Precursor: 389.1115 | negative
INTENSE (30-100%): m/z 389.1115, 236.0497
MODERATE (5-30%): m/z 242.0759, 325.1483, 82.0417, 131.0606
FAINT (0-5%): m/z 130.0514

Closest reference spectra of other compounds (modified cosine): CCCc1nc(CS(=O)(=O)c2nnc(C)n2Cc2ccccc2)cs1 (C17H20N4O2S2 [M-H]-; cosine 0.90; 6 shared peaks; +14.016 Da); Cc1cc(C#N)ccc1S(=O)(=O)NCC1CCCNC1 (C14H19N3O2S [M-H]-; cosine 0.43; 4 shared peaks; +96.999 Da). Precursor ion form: [M-H]-. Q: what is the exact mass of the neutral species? 390.1184. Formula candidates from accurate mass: C18H22N4O2S2 (+0.9 ppm), C20H20ClF5 (+3.6 ppm), C17H26O6S2 (+4.3 ppm), C17H21F3N2O3S (-9.5 ppm); 155 CHNOPSFCl formulas within 10 ppm. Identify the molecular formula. C18H22N4O2S2. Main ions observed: 236.0497 C10H10N3O2S-, 82.0417 C3H4N3-. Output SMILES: Cc1nnc(S(=O)(=O)Cc2csc(C(C)(C)C)n2)n1Cc1ccccc1. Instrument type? Bruker timsTOF Pro 2. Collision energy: 20 eV. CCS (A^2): 193.2.
